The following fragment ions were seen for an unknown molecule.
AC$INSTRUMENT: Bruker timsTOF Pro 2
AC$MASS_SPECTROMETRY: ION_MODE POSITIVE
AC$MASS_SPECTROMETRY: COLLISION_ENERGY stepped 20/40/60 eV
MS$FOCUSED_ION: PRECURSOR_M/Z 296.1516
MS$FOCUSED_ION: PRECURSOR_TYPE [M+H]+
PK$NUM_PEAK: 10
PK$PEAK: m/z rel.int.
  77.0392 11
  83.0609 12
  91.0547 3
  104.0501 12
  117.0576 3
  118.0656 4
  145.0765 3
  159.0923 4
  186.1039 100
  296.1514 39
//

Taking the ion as [M+H]+, the neutral mass is 296.1516 - 1.0073 = 295.1443 Da.
Entry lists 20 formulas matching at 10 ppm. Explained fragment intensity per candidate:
C13H18FN5O2 -0.4 ppm, 100%
C14H22N3O2P -2.2 ppm, 100%
C16H17N5O +3.4 ppm, 100%
C15H21NO5 +8.0 ppm, 88%
C13H21N5OS -8.0 ppm, 100%
Parsimony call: C16H17N5O (+3.4 ppm, RDBE 11) beats C13H18FN5O2, which covers the fragments equally but needs more heteroatom kinds.
Explaining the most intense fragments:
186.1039 C11H12N3+, loss of C5H6N2O
83.0609 C4H7N2+, loss of C12H11N3O
77.0392 C6H5+, loss of C10H13N5O; phenyl
Assign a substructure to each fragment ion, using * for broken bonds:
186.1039 *C(C)Nc1cnn(-c2ccccc2)c1
77.0392 *c1ccccc1
Conclusion: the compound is CC(Nc1cnn(-c2ccccc2)c1)c1nc(C2CC2)no1, formula C16H17N5O.
